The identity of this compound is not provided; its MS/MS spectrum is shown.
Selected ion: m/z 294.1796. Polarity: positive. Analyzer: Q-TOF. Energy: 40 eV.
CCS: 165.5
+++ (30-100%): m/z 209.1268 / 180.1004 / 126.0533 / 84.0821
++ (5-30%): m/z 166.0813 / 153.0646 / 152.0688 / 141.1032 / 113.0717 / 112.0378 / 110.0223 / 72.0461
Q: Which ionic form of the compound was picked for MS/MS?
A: [M+H]+
Q: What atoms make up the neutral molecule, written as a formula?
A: C13H22F3N3O
Q: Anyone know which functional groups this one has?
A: amide; tertiary amine; piperazine; trifluoromethyl
Q: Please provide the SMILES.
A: C1CC1NC(=O)CN1CCN(CC(F)(F)F)CC1(C)C
Q: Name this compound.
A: N-cyclopropyl-2-[2,2-dimethyl-4-(2,2,2-trifluoroethyl)piperazin-1-yl]acetamide
